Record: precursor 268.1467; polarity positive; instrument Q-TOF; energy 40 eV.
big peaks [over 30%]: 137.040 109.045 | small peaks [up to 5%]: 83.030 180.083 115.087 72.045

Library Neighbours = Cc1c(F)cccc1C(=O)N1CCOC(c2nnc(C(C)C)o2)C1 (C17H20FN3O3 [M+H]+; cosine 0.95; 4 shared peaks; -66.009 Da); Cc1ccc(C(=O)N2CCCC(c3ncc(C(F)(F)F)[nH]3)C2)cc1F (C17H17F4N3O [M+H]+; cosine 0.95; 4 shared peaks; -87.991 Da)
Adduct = [M+H]+
Neutral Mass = 267.1383
Candidate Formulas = C10H19F2N3O3 (-0.1 ppm), C15H22ClNO (+1.6 ppm), C13H18FN3O2 (+4.2 ppm), C8H19ClFN7 (+7.4 ppm), C8H16F3N7 (-9.4 ppm); 11 CHNOPSFCl formulas within 10 ppm
Formula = C13H18FN3O2
Precursor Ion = C13H19FN3O2+
Smiles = Cc1cc(F)ccc1C(=O)NCCNC(=O)N(C)C
